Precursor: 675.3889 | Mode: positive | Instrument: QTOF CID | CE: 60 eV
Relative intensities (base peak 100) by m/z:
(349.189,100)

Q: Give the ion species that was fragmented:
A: [2M+Na]+
Q: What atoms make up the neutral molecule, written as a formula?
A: C20H26N2O2
